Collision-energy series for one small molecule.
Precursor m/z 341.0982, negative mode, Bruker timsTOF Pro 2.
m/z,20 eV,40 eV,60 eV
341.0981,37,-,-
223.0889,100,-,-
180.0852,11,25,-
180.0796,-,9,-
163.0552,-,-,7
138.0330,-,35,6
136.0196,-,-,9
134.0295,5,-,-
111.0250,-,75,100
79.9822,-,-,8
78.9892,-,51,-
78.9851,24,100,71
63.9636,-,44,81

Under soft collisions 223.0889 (C11H12FN2O2-) leads; under hard collisions 111.0250 (C6H4FO-) leads.
Which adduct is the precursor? [M-H]-. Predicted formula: C15H19FN2O4S. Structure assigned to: 3-(1,1-dioxo-1lambda6-thiolan-3-yl)-1-(7-fluoro-2,3,4,5-tetrahydro-1-benzoxepin-5-yl)urea. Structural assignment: O=C(NC1CCS(=O)(=O)C1)NC1CCCOc2ccc(F)cc21.
